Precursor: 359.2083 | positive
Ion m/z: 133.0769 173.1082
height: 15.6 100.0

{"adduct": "[M+H]+", "neutral_mass": "358.2005", "formula": "C19H26N4O3", "precursor_ion": "C19H27N4O3+", "smiles": "COCCN1CC(C(=O)NC(C)(C)c2nc3ccccc3n2C)CC1=O", "name": "1-(2-methoxyethyl)-N-[2-(1-methyl-1H-1,3-benzodiazol-2-yl)propan-2-yl]-5-oxopyrrolidine-3-carboxamide", "instrument": "Bruker timsTOF Pro 2", "collision_energy": "40 eV", "ccs": "180.6"}
